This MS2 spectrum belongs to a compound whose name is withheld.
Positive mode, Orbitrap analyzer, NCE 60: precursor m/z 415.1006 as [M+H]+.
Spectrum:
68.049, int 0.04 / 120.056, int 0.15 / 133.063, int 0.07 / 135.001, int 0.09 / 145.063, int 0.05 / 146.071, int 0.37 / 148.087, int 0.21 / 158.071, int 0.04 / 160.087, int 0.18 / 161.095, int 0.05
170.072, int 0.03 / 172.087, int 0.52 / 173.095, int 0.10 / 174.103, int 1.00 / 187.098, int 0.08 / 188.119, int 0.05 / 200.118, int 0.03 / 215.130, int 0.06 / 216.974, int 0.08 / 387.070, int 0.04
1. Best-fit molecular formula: C18H18N6O2S2
2. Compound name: 4-[(3-{3-ETHYL-3H-IMIDAZO[4,5-B]PYRIDIN-2-YL}PYRROLIDIN-1-YL)SULFONYL]-2,1,3-BENZOTHIADIAZOLE
3. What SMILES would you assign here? CCn1c(C2CCN(S(=O)(=O)c3cccc4nsnc34)C2)nc2cccnc21
